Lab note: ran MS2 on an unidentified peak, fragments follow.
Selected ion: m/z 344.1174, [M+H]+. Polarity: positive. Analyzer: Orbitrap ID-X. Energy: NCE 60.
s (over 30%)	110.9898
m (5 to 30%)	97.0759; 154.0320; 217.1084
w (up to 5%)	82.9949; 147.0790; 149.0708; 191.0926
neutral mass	343.1103
precursor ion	C16H18N5O2S+
fragments	217.1084 C11H13N4O+; 154.0320 C7H8NOS+; 110.9898 C5H3OS+; 97.0759 C5H9N2+
formula	C16H17N5O2S
rdbe	11
groups	amide; thiophene; pyrazole
smiles	Cc1cc(C)n(-c2ccc(=O)n(CCNC(=O)c3cccs3)n2)n1
